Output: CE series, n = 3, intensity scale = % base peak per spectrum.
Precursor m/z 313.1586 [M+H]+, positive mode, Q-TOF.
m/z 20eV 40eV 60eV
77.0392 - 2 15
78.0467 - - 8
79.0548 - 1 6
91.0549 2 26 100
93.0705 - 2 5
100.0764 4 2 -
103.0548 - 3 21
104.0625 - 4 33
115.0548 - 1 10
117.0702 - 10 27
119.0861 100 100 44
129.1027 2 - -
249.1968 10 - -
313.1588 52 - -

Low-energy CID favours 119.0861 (C9H11+), whereas high-energy CID favours 91.0549 (C7H7+).
1. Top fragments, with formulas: 119.0861 C9H11+; 117.0702 C9H9+; 104.0625 C8H8+; 103.0548 C8H7+; 91.0549 C7H7+; 77.0392 C6H5+
2. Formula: C15H24N2O3S
3. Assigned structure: CCc1ccc(CS(=O)(=O)NCC2CN(C)CCO2)cc1
